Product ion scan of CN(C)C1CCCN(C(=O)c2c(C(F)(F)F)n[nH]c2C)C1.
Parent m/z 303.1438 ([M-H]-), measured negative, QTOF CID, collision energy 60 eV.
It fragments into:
tall (30-100%) | 120.020 148.026 152.027
medium (5-30%) | 88.019 100.013 136.020 162.041 174.027 176.022 204.038 218.073 258.087
short (0-5%) | 116.049 132.022 170.062 178.041 187.126 198.065 198.070 204.043
